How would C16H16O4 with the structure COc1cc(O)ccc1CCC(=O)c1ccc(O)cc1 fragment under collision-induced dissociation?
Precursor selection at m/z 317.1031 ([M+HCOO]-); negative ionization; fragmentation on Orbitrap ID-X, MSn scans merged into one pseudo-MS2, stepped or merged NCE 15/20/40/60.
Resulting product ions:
# Peak m/z  Abundance
41.003  121
44.998  36
92.027  98
93.034  272
135.045  1000
271.097  481
